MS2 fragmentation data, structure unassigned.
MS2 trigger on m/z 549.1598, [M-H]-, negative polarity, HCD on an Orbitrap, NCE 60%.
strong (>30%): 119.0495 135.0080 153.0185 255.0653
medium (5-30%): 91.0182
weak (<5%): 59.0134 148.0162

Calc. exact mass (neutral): 550.1686. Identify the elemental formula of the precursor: C26H29O13-. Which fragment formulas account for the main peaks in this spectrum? 255.0653 C15H11O4-, 153.0185 C7H5O4-, 148.0162 C8H4O3-, 135.0080 C7H3O3-, 119.0495 C8H7O-, 91.0182 C6H3O-, 59.0134 C2H3O2-. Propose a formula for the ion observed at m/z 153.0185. C7H5O4-. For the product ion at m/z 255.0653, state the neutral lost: C11H18O9. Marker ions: 59.0134 = acetate or sugar cross-ring ion. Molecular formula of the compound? C26H30O13. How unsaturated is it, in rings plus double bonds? 12. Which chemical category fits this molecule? Phenylpropanoids and polyketides / Flavonoids. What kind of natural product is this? Shikimates and Phenylpropanoids > Flavonoids > Flavanones. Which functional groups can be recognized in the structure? ketone, phenol, alcohol, glycoside, benzene ring. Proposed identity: Liquiritin apioside. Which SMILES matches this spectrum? O=C1CC(c2ccc(OC3OC(CO)C(O)C(O)C3OC3OCC(O)(CO)C3O)cc2)Oc2cc(O)ccc21.
